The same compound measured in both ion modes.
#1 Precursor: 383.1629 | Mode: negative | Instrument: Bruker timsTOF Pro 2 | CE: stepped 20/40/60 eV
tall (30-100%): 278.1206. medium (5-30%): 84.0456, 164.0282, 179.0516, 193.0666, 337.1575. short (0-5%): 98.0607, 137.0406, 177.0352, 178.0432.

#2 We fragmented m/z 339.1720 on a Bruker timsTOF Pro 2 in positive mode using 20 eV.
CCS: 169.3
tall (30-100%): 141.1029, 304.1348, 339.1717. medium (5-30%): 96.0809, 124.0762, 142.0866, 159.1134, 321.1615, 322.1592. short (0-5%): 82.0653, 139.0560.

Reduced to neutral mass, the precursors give 338.1647 from 383.1629 as [M+HCOO]-, 338.1647 from 339.1720 as [M+H]+.
1. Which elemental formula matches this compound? C17H23FN2O4
2. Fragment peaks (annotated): from the [M+HCOO]- precursor, 337.1575 C17H22FN2O4-; 278.1206 C15H17FNO3-; 193.0666 C11H10FO2-; 179.0516 C10H8FO2-; 164.0282 C9H5FO2-
3. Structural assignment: COc1ccc(CCC(=O)N2CCCC(O)(CC(N)=O)C2)cc1F
